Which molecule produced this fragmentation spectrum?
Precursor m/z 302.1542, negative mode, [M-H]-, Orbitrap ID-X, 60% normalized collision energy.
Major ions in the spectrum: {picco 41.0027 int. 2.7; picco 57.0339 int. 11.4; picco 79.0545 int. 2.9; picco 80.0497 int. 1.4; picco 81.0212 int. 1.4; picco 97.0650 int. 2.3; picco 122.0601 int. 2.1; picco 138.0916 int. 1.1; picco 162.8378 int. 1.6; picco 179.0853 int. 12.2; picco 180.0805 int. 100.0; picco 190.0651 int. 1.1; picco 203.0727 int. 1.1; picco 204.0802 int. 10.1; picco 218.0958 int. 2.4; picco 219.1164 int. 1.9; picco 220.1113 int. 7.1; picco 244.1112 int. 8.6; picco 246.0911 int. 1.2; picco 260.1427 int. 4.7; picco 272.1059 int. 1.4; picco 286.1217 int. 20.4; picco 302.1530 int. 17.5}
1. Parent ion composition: C21H20NO-
2. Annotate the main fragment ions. 286.1217 C20H16NO-; 244.1112 C18H14N-; 204.0802 C15H10N-; 180.0805 C13H10N-; 179.0853 C14H11-
3. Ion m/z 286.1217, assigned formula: C20H16NO-
4. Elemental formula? C21H21NO
5. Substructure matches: ketone; aniline nitrogen; benzene ring
6. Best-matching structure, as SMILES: CC1(C)CC(=O)C=C(Nc2ccc3c(c2)Cc2ccccc2-3)C1
